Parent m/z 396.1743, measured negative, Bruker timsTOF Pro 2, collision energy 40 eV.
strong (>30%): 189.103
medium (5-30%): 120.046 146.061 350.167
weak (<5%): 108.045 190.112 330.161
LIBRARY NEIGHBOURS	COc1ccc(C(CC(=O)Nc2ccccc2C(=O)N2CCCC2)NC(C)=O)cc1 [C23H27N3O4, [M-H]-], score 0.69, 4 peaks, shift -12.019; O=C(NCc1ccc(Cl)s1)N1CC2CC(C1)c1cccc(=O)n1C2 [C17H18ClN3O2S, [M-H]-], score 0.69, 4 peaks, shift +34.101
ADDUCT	[M+HCOO]-
CANDIDATE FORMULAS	C18H23F2N3O2 (+0.8 ppm), C11H23F2N9S (-1.2 ppm), C10H22FN9O4 (-5.1 ppm); 41 CHNOPSFCl formulas within 10 ppm
FORMULA	C18H23F2N3O2
FRAGMENTS	350.167 C18H22F2N3O2-, 330.161 C18H21FN3O2-, 189.103 C11H13N2O-, 146.061 C9H8NO-
SMILES	O=C(NC1CCC(F)(F)CC1)N1CC2CC(C1)c1cccc(=O)n1C2
